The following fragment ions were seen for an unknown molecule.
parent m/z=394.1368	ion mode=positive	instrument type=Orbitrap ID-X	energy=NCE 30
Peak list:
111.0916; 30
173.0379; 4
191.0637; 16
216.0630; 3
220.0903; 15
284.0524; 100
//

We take [M+H]+, so the intact neutral weighs 394.1368 - 1.0073 = 393.1295 Da.
Accurate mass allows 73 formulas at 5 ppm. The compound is C17H23N5O2S2 (+0.5 ppm, 9 rings plus double bonds).
Here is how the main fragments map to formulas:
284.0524 C11H14N3O2S2+, loss of C6H10N2
220.0903 C11H14N3S+, loss of C6H10N2O2S
191.0637 C10H11N2S+, loss of C7H13N3O2S
173.0379 C6H9N2O2S+, loss of C11H15N3S
111.0916 C6H11N2+, loss of C11H13N3O2S2
Pretty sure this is Cc1nn(CCNS(=O)(=O)c2c(C)nn(C)c2C)c(C)c1-c1ccsc1 - formula checks out as C17H23N5O2S2.
